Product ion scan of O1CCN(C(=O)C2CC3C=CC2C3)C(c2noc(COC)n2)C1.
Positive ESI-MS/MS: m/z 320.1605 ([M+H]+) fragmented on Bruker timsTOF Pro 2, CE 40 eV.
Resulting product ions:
Major (>30%): [86.0606, 93.0704]
Moderate (5-30%): [77.0390, 91.0547, 121.0654, 140.0717]
Minor (<5%): [79.0547]
Ion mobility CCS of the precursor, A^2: 175.6
